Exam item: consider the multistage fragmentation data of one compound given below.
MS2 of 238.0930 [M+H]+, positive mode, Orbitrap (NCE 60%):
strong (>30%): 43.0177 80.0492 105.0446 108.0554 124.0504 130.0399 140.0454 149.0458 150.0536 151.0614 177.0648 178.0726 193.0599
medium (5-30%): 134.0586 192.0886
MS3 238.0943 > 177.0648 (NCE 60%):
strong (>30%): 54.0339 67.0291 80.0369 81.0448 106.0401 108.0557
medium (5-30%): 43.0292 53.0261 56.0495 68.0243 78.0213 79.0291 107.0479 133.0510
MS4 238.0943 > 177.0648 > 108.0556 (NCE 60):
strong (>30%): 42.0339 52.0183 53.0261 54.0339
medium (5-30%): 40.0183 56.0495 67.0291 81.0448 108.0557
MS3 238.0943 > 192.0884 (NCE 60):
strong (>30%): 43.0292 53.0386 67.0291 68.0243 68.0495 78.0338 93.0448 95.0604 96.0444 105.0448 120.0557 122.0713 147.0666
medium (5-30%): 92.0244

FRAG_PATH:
C9H12N5O3+ -(CH2O2)-> C8H10N5O+
Question: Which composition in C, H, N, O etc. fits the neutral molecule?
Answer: C9H11N5O3
Question: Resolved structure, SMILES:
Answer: CC(O)C(O)c1cnc2[nH]c(N)nc(=O)c2n1
